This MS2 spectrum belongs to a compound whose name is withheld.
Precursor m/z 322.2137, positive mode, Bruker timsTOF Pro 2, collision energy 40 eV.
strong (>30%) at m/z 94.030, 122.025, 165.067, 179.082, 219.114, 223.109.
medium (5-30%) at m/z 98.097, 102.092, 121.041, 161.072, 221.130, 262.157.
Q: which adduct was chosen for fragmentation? [M+H]+. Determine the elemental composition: C17H27N3O3. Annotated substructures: amide; alcohol; tertiary amine; pyridine; piperazine. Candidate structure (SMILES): CC(C)Oc1ccc(C(=O)N2CC(C)N(CCO)C(C)C2)nc1.
